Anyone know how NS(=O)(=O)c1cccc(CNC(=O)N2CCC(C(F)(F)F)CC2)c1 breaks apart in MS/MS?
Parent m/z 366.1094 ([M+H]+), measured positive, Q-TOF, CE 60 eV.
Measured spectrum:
77.020 <0.26> 77.039 <0.32> 97.045 <1.00> 116.050 <0.35> 117.052 <0.52> 118.047 <0.48> 138.053 <0.24> 154.084 <0.45>
